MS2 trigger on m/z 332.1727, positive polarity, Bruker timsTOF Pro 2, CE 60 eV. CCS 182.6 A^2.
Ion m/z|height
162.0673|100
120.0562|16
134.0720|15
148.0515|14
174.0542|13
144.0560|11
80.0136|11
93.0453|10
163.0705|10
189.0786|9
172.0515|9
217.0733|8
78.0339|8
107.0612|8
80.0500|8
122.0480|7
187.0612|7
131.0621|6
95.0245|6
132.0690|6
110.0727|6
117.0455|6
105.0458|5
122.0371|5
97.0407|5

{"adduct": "[M+H]+", "formula": "C16H21N5O3", "smiles": "CCc1c(C(=O)N2CC(C)OC(C)C2)cnn1-c1ccc(=O)[nH]n1"}
